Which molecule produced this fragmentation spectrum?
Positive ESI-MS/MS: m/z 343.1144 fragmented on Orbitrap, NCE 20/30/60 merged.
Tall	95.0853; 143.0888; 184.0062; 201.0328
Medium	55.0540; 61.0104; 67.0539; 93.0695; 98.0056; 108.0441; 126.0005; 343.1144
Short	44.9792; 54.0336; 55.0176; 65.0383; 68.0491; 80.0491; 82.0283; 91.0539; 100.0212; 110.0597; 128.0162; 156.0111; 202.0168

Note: [M+H]+ assumed; M = 343.1144 - 1.0073 = 342.1071 Da.
Q: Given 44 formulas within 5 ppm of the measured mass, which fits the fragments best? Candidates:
C15H22N2O3S2 -0.2 ppm, 100%
C13H16F2N6OS -0.9 ppm, 100%
C15H20ClFN4S -2.9 ppm, 91%
C14H17F2N4O2P +4.1 ppm, 79%
Coverage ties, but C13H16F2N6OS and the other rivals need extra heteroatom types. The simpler C15H22N2O3S2 is right (-0.2 ppm; RDBE 6).
Interpreting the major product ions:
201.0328 C7H9N2O3S+, loss of C8H14S
184.0062 C7H6NO3S+, loss of C8H17NS
143.0888 C8H15S+, loss of C7H8N2O3S
108.0441 C6H6NO+, loss of C9H17NO2S2
95.0853 C7H11+, loss of C8H12N2O3S2
67.0539 C5H7+, loss of C10H16N2O3S2
61.0104 C2H5S+, loss of C13H18N2O3S
Structure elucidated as CSCC1CCC(NC(=O)c2ncccc2S(C)(=O)=O)CC1; its formula is C15H22N2O3S2.
This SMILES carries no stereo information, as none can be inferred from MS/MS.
